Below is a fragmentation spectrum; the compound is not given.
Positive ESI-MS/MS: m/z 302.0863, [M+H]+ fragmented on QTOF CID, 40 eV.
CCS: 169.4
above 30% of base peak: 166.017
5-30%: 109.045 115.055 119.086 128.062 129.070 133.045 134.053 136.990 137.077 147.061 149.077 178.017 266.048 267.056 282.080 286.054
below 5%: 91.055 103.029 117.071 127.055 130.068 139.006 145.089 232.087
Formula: C16H13ClFN3
Smiles: Cc1cc(F)cc2c1CN(c1ncc(C#N)cc1Cl)CC2
Name: 5-chloro-6-(6-fluoro-8-methyl-1,2,3,4-tetrahydroisoquinolin-2-yl)pyridine-3-carbonitrile
